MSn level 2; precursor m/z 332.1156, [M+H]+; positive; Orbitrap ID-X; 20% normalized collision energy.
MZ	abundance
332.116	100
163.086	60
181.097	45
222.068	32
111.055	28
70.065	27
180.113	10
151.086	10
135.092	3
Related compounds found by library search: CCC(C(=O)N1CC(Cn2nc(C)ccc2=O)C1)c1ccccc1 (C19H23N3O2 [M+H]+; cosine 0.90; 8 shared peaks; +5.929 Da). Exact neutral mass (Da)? 331.1088. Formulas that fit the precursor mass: C12H19Cl2N7 (+1.3 ppm), C17H18ClN3O2 (-1.3 ppm), C14H21NO6S (-1.9 ppm), C9H20Cl2FN7O (-2.2 ppm), C9H15FN9O2P (+3.9 ppm); 27 CHNOPSFCl formulas within 5 ppm. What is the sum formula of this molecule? C17H18ClN3O2. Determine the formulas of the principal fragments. 222.068 C12H13ClNO+, 180.113 C9H14N3O+, 163.086 C9H11N2O+, 151.086 C8H11N2O+, 111.055 C5H7N2O+, 70.065 C4H8N+. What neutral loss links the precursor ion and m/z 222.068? C5H6N2O. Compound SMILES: Cc1ccc(=O)n(CC2CN(C(=O)Cc3ccc(Cl)cc3)C2)n1.
